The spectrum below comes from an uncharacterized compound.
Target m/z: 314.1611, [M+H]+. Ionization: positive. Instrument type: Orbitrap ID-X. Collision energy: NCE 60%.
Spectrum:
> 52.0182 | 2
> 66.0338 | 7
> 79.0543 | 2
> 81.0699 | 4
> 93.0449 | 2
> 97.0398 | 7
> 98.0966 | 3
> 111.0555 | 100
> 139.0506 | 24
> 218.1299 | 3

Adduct [M+H]+ -> M = 314.1611 - 1.0073 = 313.1538 Da
Formula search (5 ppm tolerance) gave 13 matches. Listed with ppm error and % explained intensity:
C16H19N5O2 -0.2 ppm, 100%
C13H20FN5O3 -3.8 ppm, 100%
C11H19F4N5O +4.0 ppm, 81%
Fragment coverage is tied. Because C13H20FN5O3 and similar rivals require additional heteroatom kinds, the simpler C16H19N5O2 is chosen (-0.2 ppm; RDBE 10).
Main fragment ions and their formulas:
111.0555 C5H7N2O+, loss of C11H13N3O
97.0398 C4H5N2O+, loss of C12H15N3O
81.0699 C6H9+, loss of C10H11N5O2
66.0338 C4H4N+, loss of C12H16N4O2
Fragment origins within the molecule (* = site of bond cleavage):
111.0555 *COc1ncccn1
97.0398 *Oc1ncccn1
Best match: c1ccnc(OCC2CCN(C(=O)c3cnc(C)cn3)CC2)n1 [C16H19N5O2]
